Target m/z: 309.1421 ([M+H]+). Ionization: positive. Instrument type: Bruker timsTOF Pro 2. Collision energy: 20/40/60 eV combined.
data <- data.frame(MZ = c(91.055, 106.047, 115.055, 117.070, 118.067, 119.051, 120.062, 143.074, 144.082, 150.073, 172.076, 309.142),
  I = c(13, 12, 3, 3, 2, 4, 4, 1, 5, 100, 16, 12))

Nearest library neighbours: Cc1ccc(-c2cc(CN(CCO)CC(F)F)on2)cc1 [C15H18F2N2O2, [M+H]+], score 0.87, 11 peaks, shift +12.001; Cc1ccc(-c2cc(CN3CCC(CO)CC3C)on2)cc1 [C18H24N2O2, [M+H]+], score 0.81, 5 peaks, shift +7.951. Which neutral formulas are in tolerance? C11H16N8O3 (+0.9 ppm), C9H18F2N8S (+1.6 ppm), C16H21FN2OS (-3.4 ppm), C16H18F2N2O2 (+3.9 ppm), C21H18F2 (-9.2 ppm); 34 CHNOPSFCl formulas within 10 ppm. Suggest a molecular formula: C16H18F2N2O2. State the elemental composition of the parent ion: C16H19F2N2O2+. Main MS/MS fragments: 150.073 C6H10F2NO+, 120.062 C5H8F2N+, 115.055 C6H8FO+, 106.047 C4H6F2N+, 91.055 C4H8FO+. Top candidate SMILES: Cc1ccc(-c2cc(CN3CCOCC(F)(F)C3)on2)cc1. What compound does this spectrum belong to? 6,6-difluoro-4-{[3-(4-methylphenyl)-1,2-oxazol-5-yl]methyl}-1,4-oxazepane.
